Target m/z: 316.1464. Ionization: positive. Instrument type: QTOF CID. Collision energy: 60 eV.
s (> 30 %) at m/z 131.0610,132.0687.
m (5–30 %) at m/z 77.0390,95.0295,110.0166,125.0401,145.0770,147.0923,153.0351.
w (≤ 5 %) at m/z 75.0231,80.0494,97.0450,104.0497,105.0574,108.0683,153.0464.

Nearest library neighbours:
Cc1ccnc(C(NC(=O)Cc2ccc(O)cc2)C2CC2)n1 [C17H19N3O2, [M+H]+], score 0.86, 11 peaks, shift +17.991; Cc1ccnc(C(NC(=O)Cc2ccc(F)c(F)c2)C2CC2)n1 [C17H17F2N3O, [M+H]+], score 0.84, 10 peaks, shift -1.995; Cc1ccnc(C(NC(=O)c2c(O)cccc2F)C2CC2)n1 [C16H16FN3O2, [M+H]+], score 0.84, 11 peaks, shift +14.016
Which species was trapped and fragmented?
[M+H]+
What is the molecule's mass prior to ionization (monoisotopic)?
315.1383
Deduce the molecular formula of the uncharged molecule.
C17H18FN3O2
Identify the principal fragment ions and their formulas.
132.0687 C8H8N2+; 125.0401 C7H6FO+; 95.0295 C6H4F+
Degree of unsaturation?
10
SMILES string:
COc1cc(C(=O)NC(c2nccc(C)n2)C2CC2)ccc1F
